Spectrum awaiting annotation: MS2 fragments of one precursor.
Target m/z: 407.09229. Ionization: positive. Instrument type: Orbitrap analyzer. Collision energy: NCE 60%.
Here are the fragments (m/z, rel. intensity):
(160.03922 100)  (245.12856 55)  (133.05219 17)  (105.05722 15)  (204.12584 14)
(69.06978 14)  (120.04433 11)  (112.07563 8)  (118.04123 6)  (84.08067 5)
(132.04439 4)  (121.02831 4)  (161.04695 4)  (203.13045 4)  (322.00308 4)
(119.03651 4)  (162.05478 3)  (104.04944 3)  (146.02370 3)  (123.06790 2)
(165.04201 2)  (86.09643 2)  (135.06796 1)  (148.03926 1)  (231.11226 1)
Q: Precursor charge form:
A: [M+H]+
Q: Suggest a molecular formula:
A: C20H20Cl2N2O3
Q: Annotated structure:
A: O=C(COc1ccc(Cl)cc1Cl)Nc1ccc(C(=O)N2CCCCC2)cc1
